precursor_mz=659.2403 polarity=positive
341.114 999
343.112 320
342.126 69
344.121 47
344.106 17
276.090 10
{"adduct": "[2M+Na]+", "formula": "C16H19ClN4O", "name": "1-(3-chloro-2-methylphenyl)-4-(5-methyl-1H-imidazole-4-carbonyl)piperazine", "smiles": "c1nc(C(=O)N2CCN(c3cccc(Cl)c3C)CC2)c(C)[nH]1", "instrument": "Bruker timsTOF Pro 2", "collision_energy": "60 eV", "ccs": "265.1"}
